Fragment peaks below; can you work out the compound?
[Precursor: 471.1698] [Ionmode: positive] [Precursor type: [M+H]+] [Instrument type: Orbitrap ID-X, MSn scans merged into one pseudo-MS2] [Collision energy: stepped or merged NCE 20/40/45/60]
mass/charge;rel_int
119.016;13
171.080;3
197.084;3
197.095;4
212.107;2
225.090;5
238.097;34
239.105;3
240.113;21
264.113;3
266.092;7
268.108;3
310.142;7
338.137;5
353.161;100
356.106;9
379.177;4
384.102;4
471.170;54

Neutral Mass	470.1624
Precursor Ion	C23H27N4O5S+
Fragments	353.161 C19H21N4O3+; 240.113 C14H14N3O+; 238.097 C14H12N3O+
Formula	C23H26N4O5S
Rdbe	13
Groups	amide, sulfone, methoxy, benzene ring, pyridine, morpholine, pyrazole
Smiles	COc1ccc(-c2cc(C(=O)N3CCOCC3)c3c(C)nn(C4CCS(=O)(=O)C4)c3n2)cc1
